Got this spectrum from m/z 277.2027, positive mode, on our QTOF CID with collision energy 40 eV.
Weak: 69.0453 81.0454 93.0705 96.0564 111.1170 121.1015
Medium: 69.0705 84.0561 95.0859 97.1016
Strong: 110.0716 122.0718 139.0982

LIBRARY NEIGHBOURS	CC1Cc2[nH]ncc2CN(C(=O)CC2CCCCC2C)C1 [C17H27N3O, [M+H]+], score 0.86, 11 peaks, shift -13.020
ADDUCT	[M+H]+
CANDIDATE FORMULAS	C15H24N4O (+1.5 ppm), C12H25FN4O2 (-2.6 ppm), C14H29ClN2O (-5.1 ppm), C14H28O5 (+6.3 ppm), C8H21FN10 (+7.1 ppm); 7 CHNOPSFCl formulas within 10 ppm
FORMULA	C15H24N4O
SMILES	Cc1nc(C2CN(C(=O)CC3CCCCC3C)C2)n[nH]1
